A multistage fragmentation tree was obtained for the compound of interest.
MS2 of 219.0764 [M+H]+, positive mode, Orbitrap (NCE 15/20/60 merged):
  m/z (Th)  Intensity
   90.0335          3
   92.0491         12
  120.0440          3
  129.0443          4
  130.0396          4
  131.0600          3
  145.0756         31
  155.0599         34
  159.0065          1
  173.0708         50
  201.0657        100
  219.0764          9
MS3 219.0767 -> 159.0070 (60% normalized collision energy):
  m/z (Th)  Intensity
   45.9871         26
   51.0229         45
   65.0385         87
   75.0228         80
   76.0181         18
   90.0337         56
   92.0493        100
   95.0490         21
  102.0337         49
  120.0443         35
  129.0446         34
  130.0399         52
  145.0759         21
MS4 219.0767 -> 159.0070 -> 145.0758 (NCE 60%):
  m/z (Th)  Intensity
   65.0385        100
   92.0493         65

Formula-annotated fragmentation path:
C11H11N2O3+ -(C2H8N2)-> C9H3O3+
Question: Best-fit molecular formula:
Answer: C11H10N2O3
Question: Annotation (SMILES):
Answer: O=C(O)CCc1nc2ccccc2[nH]c1=O
